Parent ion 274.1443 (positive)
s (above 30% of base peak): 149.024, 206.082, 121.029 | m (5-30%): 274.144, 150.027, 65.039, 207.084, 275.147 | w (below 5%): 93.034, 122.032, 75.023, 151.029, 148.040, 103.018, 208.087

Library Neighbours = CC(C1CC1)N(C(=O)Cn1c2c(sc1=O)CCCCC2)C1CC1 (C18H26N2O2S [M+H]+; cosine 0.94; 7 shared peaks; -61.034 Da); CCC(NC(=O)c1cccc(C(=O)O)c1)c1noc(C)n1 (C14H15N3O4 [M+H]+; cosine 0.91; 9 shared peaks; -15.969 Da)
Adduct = [M+H]+
Formula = C16H19NO3
Name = 3-[cyclopentyl(prop-2-en-1-yl)carbamoyl]benzoic acid
Smiles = C=CCN(C(=O)c1cccc(C(=O)O)c1)C1CCCC1
Instrument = Bruker timsTOF Pro 2
Collision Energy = stepped 20/40/60 eV
Ccs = 164.5
